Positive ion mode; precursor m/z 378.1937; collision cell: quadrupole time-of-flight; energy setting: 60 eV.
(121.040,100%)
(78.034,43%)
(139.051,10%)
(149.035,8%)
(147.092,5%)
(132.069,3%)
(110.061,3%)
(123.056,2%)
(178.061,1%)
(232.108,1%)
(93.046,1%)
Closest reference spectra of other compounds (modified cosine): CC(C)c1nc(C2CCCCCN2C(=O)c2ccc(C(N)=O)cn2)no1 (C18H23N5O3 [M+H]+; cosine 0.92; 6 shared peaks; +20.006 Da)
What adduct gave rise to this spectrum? [M+H]+
Candidate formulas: C21H23N5O2 (+3.3 ppm), C15H28FN5O3S (-8.7 ppm), C14H28N5O5P (+9.6 ppm); 58 CHNOPSFCl formulas within 10 ppm
Composition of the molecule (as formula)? C21H23N5O2
Fragmentation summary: 149.035 C7H5N2O2+, 147.092 C9H11N2+, 121.040 C6H5N2O+, 78.034 C5H4N+
Structure, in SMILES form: N1(C(=O)c2ccc(C(N)=O)cn2)CCCC(n2c(CC)nc3ccccc32)C1
